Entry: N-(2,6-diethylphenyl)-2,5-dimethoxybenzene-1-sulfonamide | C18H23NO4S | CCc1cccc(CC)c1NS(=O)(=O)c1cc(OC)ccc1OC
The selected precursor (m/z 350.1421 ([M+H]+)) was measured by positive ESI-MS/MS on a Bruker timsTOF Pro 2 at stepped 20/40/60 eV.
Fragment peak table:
strong (>30%): 134.0973 149.1208
medium (5-30%): 119.0738 120.0813
Ion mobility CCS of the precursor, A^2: 178.3
